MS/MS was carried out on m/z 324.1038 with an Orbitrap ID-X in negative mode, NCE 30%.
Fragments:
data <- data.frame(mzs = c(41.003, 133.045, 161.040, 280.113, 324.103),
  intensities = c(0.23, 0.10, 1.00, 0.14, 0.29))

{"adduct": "[M-H]-", "neutral_mass": "325.1114", "formula": "C19H16FNO3", "fragments": "280.113 C18H15FNO-; 133.045 C9H6F-", "name": "4-[({[5-(2-fluorophenyl)furan-2-yl]methyl}amino)methyl]benzoic acid", "smiles": "O=C(O)c1ccc(CNCc2ccc(-c3ccccc3F)o2)cc1"}
